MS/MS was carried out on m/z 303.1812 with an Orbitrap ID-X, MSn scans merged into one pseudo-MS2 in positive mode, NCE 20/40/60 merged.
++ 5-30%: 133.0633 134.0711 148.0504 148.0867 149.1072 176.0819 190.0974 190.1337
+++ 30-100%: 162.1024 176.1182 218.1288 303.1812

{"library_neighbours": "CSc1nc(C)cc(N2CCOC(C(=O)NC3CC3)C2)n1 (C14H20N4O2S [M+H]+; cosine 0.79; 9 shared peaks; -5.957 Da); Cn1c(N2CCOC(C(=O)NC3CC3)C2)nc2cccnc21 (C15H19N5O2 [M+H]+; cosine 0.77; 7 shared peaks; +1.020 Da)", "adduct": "[M+H]+", "candidate_formulas": "C16H30OS2 (+0.4 ppm), C16H22N4O2 (-1.2 ppm), C15H26O6 (+3.3 ppm), C9H19FN10O (+3.9 ppm); 11 CHNOPSFCl formulas within 5 ppm", "formula": "C16H22N4O2", "fragments": "218.1288 C12H16N3O+, 176.1182 C10H14N3+, 176.0819 C9H10N3O+, 162.1024 C9H12N3+, 148.0867 C8H10N3+", "smiles": "O=C(NC1CC1)C1CN(c2ncnc3c2CCCC3)CCO1"}
